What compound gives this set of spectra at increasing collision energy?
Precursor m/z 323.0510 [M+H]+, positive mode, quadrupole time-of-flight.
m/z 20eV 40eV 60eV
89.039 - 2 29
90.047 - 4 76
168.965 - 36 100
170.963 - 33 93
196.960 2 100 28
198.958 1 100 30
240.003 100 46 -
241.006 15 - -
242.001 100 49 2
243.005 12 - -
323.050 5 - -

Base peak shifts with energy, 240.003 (C10H11BrNO+) first, then 168.965 (C7H6Br+) at the top of the ramp.
FRAGMENTS: 240.003 C10H11BrNO+, 196.960 C8H6BrO+, 168.965 C7H6Br+, 90.047 C7H6+, 89.039 C7H5+
FORMULA: C13H15BrN4O
SMILES: Cc1c(Br)cccc1C(=O)NCCn1cnnc1C
